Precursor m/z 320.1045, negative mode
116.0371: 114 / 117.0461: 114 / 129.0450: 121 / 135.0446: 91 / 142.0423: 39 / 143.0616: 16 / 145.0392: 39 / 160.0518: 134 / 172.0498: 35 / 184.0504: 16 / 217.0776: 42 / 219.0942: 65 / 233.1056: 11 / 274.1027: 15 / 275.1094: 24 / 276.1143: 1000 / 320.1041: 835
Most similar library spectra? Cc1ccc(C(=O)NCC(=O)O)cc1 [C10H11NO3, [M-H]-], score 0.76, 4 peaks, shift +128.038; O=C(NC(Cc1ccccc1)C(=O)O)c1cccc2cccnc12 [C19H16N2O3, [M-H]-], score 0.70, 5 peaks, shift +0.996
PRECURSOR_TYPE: [M-H]-
Uncharged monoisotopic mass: 321.1113
Elemental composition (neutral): C18H15N3O3
Q: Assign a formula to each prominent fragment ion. 276.1143 C17H14N3O-; 135.0446 C8H7O2-; 129.0450 C8H5N2-
In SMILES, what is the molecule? c1cnc2ccc(C(=O)NCCc3ccc(C(=O)O)cc3)cc2n1
What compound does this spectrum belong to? 4-{2-[(quinoxalin-6-yl)formamido]ethyl}benzoic acid
Instrument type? Bruker timsTOF Pro 2
CE: 20/40/60 eV combined
CCS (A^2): 184.5
